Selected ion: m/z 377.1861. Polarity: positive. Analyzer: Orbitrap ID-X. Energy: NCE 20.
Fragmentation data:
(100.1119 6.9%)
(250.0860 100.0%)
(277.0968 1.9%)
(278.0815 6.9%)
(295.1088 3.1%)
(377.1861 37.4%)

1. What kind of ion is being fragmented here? [M+H]+
2. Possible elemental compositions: C23H24N2O3 (+0.3 ppm), C13H25FN8O2S (-4.5 ppm), C12H26F2N4O7 (+5.0 ppm); 38 CHNOPSFCl formulas within 5 ppm
3. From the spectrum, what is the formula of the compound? C23H24N2O3
4. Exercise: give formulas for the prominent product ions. 295.1088 C17H15N2O3+, 278.0815 C17H12NO3+, 250.0860 C16H12NO2+, 100.1119 C6H14N+
5. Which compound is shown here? N-cyclohexyl-2-(1,3-dioxo-1,3-dihydro-2H-isoindol-2-yl)-3-phenylpropanamide
6. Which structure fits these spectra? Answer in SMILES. O=C(NC1CCCCC1)C(Cc1ccccc1)N1C(=O)c2ccccc2C1=O
